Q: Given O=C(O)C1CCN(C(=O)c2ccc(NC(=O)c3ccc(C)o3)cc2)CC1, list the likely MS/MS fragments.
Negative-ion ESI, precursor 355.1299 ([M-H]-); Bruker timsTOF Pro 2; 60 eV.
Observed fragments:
81.035 <0.32> 92.051 <1.00> 117.053 <0.05> 118.030 <0.77> 128.072 <0.49> 158.059 <0.07> 172.076 <0.10> 173.036 <0.04> 186.065 <0.04> 203.116 <0.05> 203.123 <0.07> 227.082 <0.06>
